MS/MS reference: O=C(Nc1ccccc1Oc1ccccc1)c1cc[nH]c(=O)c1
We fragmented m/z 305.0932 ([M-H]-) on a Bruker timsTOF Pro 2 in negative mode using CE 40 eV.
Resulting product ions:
66.0355	196
93.0216	414
93.0296	222
93.0342	999
94.0290	287
152.0980	20
182.0599	86
184.0422	40
184.0770	355
